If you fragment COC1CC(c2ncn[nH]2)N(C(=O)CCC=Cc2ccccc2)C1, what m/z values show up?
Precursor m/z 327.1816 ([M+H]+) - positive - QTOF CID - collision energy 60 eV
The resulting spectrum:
m/z (Th)  RA        Ion
=============================
68.0504   0.51      C4H6N+
70.0409   0.69      C2H4N3+
74.0608   0.04      C3H8NO+
78.0346   0.20      C5H4N+
91.0547   0.49      C7H7+
96.0561   0.11      C4H6N3+
100.0765  0.20      C5H10NO+
115.0547  0.82      C9H7+
117.0704  1.00      C9H9+
120.0563  0.84      C6H6N3+
135.0675  0.04      C6H7N4+
137.0827  0.09      C6H9N4+
CCS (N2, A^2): 171.7
